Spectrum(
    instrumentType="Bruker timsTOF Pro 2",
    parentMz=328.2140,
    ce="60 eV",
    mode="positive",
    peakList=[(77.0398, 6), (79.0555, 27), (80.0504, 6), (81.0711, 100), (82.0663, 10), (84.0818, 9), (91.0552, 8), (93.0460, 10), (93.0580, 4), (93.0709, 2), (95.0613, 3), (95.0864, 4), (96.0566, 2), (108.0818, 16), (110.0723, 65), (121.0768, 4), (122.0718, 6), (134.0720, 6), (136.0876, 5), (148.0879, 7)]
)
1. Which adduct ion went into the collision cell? [M+H]+
2. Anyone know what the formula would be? C18H25N5O
3. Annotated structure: Cc1ccc(NC2CCN(C(=O)C3(C#N)CCCCC3)CC2)nn1
